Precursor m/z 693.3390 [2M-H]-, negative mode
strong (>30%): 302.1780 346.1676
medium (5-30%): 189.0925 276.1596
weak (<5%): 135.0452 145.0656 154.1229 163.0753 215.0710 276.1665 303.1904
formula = C19H25NO5
fragments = 346.1676 C19H24NO5-; 302.1780 C18H24NO3-; 276.1596 C16H22NO3-; 215.0710 C13H11O3-; 189.0925 C12H13O2-
name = 2-(2,3-dihydro-1,4-benzodioxin-5-yl)-1-(2,2-dimethylpropyl)-6-oxopiperidine-3-carboxylic acid
smiles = CC(C)(C)CN1C(=O)CCC(C(=O)O)C1c1cccc2c1OCCO2
instrument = Bruker timsTOF Pro 2
collision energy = 60 eV
ccs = 259.8
